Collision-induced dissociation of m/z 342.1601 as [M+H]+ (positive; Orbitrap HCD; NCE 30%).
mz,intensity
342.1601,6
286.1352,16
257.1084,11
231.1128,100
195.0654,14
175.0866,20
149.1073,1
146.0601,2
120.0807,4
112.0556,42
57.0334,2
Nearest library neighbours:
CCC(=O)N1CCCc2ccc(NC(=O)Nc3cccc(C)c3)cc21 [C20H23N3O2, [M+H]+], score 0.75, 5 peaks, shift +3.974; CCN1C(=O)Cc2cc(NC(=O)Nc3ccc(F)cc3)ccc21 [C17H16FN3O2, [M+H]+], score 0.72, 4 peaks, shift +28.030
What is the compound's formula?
C19H20FN3O2
Q: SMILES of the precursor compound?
CCC(=O)N1CCc2ccc(NC(=O)Nc3ccccc3F)cc2C1
